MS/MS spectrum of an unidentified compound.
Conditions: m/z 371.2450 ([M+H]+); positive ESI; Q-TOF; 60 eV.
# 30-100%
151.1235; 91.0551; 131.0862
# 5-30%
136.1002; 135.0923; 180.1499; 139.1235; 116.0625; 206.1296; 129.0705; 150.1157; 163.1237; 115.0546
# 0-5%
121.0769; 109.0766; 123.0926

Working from [M+H]+: M = 371.2450 - 1.0073 = 370.2377 Da.
Elemental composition C21H30N4O2 (+2.3 ppm, RDBE 9), picked from 36 formulas within 10 ppm.
MS2 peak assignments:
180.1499 C10H18N3+, loss of C11H13NO2
151.1235 C9H15N2+, loss of C12H16N2O2
139.1235 C8H15N2+, loss of C13H16N2O2
136.1002 C8H12N2+, loss of C13H19N2O2
135.0923 C8H11N2+, loss of C13H20N2O2
131.0862 C10H11+, loss of C11H20N4O2
91.0551 C7H7+, loss of C14H24N4O2; benzyl/tropylium
Candidate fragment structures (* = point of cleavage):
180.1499 *N1CCc2c(nc(C(C)C)n2C)C1
131.0862 *CCCC(*)c1ccccc1
91.0551 *C(*)c1ccccc1
The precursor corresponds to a C21H30N4O2 species with structure c1ccc(C(CCCO)NC(=O)N2CCc3c(nc(C(C)C)n3C)C2)cc1.
